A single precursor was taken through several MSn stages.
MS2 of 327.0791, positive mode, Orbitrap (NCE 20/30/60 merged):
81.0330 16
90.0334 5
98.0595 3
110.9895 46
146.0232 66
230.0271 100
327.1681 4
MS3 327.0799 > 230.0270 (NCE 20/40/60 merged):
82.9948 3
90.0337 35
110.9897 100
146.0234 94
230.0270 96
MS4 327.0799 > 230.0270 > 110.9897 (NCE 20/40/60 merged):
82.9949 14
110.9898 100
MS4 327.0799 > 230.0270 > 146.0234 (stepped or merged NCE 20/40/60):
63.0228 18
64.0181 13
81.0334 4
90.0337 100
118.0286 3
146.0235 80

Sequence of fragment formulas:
C17H15N2O3S+ -(C5H7NO)-> C12H8NO2S+ -(C7H5NO)-> C5H3OS+
C17H15N2O3S+ -(C5H7NO)-> C12H8NO2S+ -(C4H4S)-> C8H4NO2+
Q: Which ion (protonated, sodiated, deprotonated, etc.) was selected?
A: [M+H]+
Q: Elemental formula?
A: C17H14N2O3S
Q: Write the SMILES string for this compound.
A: O=C(Nc1ccccc1C(=O)NCc1ccco1)c1cccs1
